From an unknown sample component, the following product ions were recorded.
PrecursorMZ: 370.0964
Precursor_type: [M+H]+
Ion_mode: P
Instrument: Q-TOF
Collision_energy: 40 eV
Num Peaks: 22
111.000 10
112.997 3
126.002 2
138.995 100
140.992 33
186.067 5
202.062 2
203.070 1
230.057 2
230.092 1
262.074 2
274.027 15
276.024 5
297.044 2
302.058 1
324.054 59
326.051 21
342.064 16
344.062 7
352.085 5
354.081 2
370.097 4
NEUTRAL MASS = 369.0880
PRECURSOR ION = C19H17ClN3O3+
FRAGMENTS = 342.064 C17H13ClN3O3+; 324.054 C17H11ClN3O2+; 138.995 C7H4ClO+
NEUTRAL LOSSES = C2H4 (ethylene) to 342.064, C2H6O (ethanol) to 324.054
FORMULA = C19H16ClN3O3
RDBE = 13
GROUPS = ester, amide, benzene ring, imidazole, aryl chloride
SMILES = CCOC(=O)c1ccc(-n2ccnc2)c(NC(=O)c2ccc(Cl)cc2)c1
